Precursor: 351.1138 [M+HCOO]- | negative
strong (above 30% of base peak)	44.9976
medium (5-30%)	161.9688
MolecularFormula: C14H18N4O2S
Assign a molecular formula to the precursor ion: C15H19N4O4S-
Notes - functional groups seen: sulfonamide; benzene ring
Structure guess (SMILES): c1cc(C)cc(CS(=O)(=O)N2CC(Cn3ccnn3)C2)c1
MS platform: Orbitrap ID-X
Energy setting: merged NCE 15/20/60
